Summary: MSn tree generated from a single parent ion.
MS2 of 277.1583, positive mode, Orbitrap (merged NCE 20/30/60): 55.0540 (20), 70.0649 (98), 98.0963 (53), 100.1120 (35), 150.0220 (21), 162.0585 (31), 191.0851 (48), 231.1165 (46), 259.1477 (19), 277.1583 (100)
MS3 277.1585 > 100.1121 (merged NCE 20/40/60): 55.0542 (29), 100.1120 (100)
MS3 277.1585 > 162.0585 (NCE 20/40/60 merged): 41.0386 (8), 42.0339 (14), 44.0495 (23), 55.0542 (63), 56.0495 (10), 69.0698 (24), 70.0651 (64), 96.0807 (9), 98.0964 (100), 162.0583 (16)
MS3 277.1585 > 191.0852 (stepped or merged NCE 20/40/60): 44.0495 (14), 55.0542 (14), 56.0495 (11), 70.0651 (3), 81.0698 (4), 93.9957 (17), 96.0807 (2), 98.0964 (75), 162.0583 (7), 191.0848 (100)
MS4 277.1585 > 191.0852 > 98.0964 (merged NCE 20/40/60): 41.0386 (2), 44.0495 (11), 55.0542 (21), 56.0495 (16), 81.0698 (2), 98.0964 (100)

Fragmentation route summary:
C12H25N2O3S+ -(C6H11NO3S)-> C6H14N+
C12H25N2O3S+ -(C6H13NO)-> C6H12NO2S+
C12H25N2O3S+ -(C5H10O)-> C7H15N2O2S+ -(CH3NO2S)-> C6H12N+
What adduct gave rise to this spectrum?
[M+H]+
Elemental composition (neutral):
C12H24N2O3S
SMILES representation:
O=S(=O)(N1CCCCCC1)N1CCCC1CCO
